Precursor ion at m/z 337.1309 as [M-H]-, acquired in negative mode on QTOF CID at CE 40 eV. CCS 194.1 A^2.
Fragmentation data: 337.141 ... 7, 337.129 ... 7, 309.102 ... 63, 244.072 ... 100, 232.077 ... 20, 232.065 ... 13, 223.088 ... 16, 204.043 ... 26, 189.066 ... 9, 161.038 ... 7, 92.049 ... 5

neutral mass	338.1379
formula	C18H18N4O3
rdbe	12
groups	amide, benzene ring, pyridine, pyrimidine
smiles	CCn1c(=O)[nH]c2cc(C(=O)NCCc3ccncc3)ccc2c1=O
